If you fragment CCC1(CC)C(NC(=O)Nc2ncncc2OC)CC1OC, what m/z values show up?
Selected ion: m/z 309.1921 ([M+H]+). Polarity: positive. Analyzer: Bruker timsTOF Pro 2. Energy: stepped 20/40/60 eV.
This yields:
126.067,100; 111.043,36; 309.192,13; 152.046,10; 109.102,10; 141.127,7; 83.048,6; 169.073,6
